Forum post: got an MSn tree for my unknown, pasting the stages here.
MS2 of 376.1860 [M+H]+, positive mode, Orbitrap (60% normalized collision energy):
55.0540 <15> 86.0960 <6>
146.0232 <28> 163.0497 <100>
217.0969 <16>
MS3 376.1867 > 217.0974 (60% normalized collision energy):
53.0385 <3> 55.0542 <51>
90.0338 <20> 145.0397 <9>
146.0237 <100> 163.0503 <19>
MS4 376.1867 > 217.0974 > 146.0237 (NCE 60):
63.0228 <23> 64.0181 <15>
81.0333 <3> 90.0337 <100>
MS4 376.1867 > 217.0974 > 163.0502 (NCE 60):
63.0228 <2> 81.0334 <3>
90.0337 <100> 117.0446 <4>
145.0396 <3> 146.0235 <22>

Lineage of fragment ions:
C19H26N3O5+ -(C7H13NO3)-> C12H13N2O2+ -(C4H9N)-> C8H4NO2+
C19H26N3O5+ -(C7H13NO3)-> C12H13N2O2+ -(C4H6)-> C8H7N2O2+
{"formula": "C19H25N3O5", "class": "Carboxylic acids and derivatives", "name": "EiM07-17670", "smiles": "CC(C)CC(NC(=O)C(C(C)C)n1c(=O)[nH]c2ccccc2c1=O)C(=O)O"}
